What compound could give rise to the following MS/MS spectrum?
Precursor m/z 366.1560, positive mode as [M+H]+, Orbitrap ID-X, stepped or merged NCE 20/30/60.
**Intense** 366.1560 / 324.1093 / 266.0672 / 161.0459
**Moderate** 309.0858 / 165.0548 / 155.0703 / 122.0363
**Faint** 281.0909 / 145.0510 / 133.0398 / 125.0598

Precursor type [M+H]+; M(neutral) = 366.1560 - 1.0073 = 365.1487 Da.
Within 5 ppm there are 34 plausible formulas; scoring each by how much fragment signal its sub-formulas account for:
C19H19N5O3 -0.2 ppm, 100%
C19H27NO2S2 +1.1 ppm, 87%
C14H20ClN9O +2.2 ppm, 89%
C14H28ClN5S2 +3.4 ppm, 84%
m/z 125.0598 cannot arise from C14H20ClN9O, but from C19H19N5O3 it is readily C7H9O2+.
The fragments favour C19H19N5O3 (-0.2 ppm; RDBE 13).
Observed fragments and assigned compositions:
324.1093 C16H14N5O3+, loss of propene (C3H6)
309.0858 C15H11N5O3+, loss of C4H9
122.0363 C7H6O2+, loss of C12H14N5O
For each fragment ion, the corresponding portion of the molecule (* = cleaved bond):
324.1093 *n1nnc2ccc(-c3noc(-c4cc(OC)cc(OC)c4)n3)cc21
Taken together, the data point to 6-[5-(3,5-DIMETHOXYPHENYL)-1,2,4-OXADIAZOL-3-YL]-1-(PROPAN-2-YL)-1H-1,2,3-BENZOTRIAZOLE (C19H19N5O3; COc1cc(OC)cc(-c2nc(-c3ccc4nnn(C(C)C)c4c3)no2)c1).
